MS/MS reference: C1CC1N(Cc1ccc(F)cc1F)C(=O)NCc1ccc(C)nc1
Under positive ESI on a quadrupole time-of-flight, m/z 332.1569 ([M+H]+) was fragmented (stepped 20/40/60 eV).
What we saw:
dominant, above 30% of base peak:
107.073 [C7H9N+],149.072 [C8H9N2O+],332.158 [C18H20F2N3O+]
intermediate, 5-30%:
127.036 [C7H5F2+]
minor, below 5%:
106.065 [C7H8N+],184.093 [C10H12F2N+]
Collision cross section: 175.7
